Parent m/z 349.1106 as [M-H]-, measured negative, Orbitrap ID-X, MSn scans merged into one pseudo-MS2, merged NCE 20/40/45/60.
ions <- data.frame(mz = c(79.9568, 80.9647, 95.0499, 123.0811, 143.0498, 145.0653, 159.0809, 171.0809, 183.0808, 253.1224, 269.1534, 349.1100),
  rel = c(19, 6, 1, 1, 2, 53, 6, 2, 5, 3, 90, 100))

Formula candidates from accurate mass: C18H22O5S (-2.6 ppm), C12H21F3O8 (-2.8 ppm), C9H21F2N4O6P (+3.4 ppm), C15H24Cl2F4 (-3.5 ppm); 48 CHNOPSFCl formulas within 5 ppm
What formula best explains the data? C18H22O5S
Fingerprint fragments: 79.9568 = SO3 radical anion
How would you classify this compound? Sulfated steroids
Anyone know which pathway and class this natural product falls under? Terpenoids; Steroids; Estrane steroids
Known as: Estrone sulfate
Q: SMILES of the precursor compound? CC12CCC3c4ccc(OS(=O)(=O)O)cc4CCC3C1CCC2=O
